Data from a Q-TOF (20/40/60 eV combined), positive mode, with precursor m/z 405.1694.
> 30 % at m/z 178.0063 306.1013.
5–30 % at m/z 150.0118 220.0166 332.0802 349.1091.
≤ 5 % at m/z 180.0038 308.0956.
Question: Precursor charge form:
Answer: [M+H]+
Question: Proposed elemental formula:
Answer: C20H25ClN4O3
Question: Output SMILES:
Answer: Cc1onc(-c2ccccc2Cl)c1C(=O)N1CCN(C(=O)NC(C)(C)C)CC1
Question: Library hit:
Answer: N-tert-butyl-4-[3-(2-chlorophenyl)-5-methyl-1,2-oxazole-4-carbonyl]piperazine-1-carboxamide
